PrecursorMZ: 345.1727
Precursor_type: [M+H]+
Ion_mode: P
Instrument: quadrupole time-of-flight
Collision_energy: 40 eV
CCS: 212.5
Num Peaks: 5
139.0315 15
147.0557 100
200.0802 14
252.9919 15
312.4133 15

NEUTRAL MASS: 344.1649
FORMULA: C18H21FN4O2
SMILES: Cc1cc(F)cc(NC(=O)C2CCC(=O)N(C)C2c2cnn(C)c2)c1
